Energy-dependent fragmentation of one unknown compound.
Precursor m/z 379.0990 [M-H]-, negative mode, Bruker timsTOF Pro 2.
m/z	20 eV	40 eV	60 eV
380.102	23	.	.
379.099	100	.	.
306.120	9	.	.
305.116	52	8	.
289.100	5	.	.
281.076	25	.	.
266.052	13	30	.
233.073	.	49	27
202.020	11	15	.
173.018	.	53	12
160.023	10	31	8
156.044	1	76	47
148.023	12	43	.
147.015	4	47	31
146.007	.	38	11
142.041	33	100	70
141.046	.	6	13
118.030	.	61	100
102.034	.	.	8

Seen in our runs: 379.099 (C18H15N6O2S-) tops the low-energy scan, 118.030 (C7H4NO-) tops the high-energy scan.
{"fragments": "202.020 C8H4N5S-, 160.023 C9H6NS-, 148.023 C8H6NS-, 147.015 C8H5NS-, 146.007 C8H4NS-, 118.030 C7H4NO-", "formula": "C18H16N6O2S", "smiles": "C(=O)(CSc1nc2ccccc2c2nnnn12)NCc1ccc(OC)cc1"}
